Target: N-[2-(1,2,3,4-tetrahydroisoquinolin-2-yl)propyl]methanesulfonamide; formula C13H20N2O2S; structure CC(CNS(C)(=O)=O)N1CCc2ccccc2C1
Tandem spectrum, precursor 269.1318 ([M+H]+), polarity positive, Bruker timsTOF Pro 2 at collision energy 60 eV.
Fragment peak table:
[115.055,100.0]; [91.055,73.8]; [117.070,63.3]; [105.070,57.6]; [118.067,23.8]; [119.073,20.3]; [134.097,19.2]; [130.066,16.4]; [117.058,14.2]; [77.039,14.0]; [132.081,12.6]; [103.055,12.3]
CCS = 157.6
